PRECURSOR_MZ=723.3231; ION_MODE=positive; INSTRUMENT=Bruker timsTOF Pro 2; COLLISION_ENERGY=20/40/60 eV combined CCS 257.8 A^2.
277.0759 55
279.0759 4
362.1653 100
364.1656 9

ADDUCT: [2M+H]+
NEUTRAL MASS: 361.1572
FORMULA: C17H23N5O2S
